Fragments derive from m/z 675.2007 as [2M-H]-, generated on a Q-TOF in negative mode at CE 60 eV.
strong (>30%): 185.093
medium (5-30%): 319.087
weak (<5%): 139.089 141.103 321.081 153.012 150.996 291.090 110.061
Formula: C16H19ClN2O4
Fragments: 185.093 C8H13N2O3-; 139.089 C7H11N2O-
Smiles: CNC(=O)C1CCC(C(=O)O)N(C(=O)Cc2cccc(Cl)c2)C1
